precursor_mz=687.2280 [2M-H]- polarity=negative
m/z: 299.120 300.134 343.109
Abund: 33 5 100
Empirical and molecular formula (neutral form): C18H17FN2O4
RDB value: 11
Structure, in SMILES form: O=C(O)c1ccc(C(=O)N2CCC(Oc3ccc(F)cc3)CC2)cn1
Instrument: Bruker timsTOF Pro 2
CE: 40 eV
CCS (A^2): 266.6
